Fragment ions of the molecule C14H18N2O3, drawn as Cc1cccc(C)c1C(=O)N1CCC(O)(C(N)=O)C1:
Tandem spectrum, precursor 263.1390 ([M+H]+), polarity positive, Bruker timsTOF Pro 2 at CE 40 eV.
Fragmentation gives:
77.039 8 C6H5+
79.055 10
103.055 8 C8H7+
105.071 100 C8H9+
133.066 74 C9H9O+
Ion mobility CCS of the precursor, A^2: 157.3
